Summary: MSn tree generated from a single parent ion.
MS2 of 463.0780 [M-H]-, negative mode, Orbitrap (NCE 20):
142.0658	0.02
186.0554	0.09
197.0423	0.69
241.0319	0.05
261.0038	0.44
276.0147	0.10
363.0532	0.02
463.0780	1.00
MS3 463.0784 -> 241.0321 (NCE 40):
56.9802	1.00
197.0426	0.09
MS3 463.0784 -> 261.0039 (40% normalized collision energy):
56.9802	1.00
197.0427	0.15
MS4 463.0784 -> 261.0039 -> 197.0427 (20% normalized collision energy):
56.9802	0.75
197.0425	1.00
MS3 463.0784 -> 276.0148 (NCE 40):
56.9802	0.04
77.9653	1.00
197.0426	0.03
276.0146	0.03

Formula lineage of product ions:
C24H19N2O4S2- -(C11H10N2O2)-> C13H9O2S2- -(O2S)-> C13H9S-
C24H19N2O4S2- -(C11H9NO2)-> C13H10NO2S2-
Which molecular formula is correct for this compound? C24H20N2O4S2
Best-matching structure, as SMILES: Cc1ccc(C#Cc2ccc(S(=O)(=O)NC(Cc3c[nH]c4ccccc34)C(=O)O)s2)cc1
